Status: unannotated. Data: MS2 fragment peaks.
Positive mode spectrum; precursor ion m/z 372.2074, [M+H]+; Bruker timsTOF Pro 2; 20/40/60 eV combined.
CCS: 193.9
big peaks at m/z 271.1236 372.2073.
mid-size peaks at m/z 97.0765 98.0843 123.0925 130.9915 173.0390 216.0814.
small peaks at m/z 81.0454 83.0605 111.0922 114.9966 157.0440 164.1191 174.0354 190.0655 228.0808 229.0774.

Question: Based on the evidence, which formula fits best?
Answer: C16H29N5O3S
Question: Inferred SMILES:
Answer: CCN(CC)C(=O)CN1CCN(S(=O)(=O)c2cn(C(C)C)cn2)CC1
